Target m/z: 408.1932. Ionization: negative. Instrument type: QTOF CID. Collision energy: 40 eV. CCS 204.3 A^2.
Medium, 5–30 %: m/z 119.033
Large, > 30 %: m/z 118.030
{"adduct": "[M-H]-", "neutral_mass": "409.2002", "formula": "C23H27N3O4", "smiles": "N#Cc1cccc(OCc2ccoc2C(=O)NCC2(N3CCOCC3)CCCC2)c1"}
